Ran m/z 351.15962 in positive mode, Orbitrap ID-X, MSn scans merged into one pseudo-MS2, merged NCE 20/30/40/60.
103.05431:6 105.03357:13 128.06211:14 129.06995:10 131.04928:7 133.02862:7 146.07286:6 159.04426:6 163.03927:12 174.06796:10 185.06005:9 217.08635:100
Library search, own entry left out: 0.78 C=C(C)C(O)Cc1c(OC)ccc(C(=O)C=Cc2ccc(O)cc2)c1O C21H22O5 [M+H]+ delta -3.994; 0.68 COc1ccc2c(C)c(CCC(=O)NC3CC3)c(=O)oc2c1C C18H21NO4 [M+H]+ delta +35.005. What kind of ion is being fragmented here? [M+H]+. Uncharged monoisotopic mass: 350.1518. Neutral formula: C22H22O4. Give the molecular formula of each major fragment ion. 217.08635 C13H13O3+; 128.06211 C10H8+; 105.03357 C7H5O+. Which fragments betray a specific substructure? 105.03357 = benzoyl. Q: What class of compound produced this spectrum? Benzopyrans / 1-benzopyrans. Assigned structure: COc1ccc(C=CC(=O)c2ccc(OC)c3c2OC(C)(C)C=C3)cc1. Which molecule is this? Millepachine.
